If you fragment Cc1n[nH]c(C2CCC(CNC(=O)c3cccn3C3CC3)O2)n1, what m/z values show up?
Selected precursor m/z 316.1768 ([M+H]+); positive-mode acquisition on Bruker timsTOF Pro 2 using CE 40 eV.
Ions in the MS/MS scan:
m/z 106.0655 = 100 / 134.0606 = 52 / 79.0544 = 13 / 148.0877 = 11 / 166.0987 = 5 / 77.0391 = 5 / 209.1040 = 5 / 122.0718 = 4 / 108.0811 = 4 / 84.0563 = 3.
Collision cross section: 174.5
